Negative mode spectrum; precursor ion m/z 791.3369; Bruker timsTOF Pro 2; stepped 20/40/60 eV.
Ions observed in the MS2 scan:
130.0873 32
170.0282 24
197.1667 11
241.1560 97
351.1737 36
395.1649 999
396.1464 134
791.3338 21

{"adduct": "[2M-H]-", "neutral_mass": "396.1719", "formula": "C19H28N2O5S", "fragments": "395.1649 C19H27N2O5S-, 351.1737 C18H27N2O3S-, 241.1560 C12H21N2O3-", "smiles": "N(C(=O)C1CCN(S(=O)(=O)Cc2ccccc2)CC1)C(C(=O)O)C(C)CC"}
